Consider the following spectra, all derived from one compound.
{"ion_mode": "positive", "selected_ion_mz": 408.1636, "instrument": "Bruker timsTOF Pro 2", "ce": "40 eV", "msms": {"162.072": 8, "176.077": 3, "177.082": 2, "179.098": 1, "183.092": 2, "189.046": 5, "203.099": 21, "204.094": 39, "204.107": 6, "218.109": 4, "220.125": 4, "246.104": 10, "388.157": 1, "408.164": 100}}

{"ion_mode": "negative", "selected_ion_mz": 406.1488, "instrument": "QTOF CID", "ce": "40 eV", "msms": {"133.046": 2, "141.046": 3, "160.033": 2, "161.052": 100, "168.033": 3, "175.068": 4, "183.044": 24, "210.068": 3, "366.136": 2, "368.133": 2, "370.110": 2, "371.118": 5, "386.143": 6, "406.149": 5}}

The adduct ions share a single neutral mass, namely 407.1563 from 408.1636 as [M+H]+; 407.1561 from 406.1488 as [M-H]-.
Molecular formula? C22H19F2N5O
What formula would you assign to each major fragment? from the [M+H]+ precursor, 246.104 C13H13FN3O+, 220.125 C12H15FN3+, 218.109 C12H13FN3+, 189.046 C10H6FN2O+
Molecule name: N-{1-[3-fluoro-4-(2-methyl-1H-imidazol-1-yl)phenyl]ethyl}-3-(2-fluorophenyl)-1H-pyrazole-4-carboxamide
2D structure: Cc1nccn1-c1ccc(C(C)NC(=O)c2c[nH]nc2-c2ccccc2F)cc1F
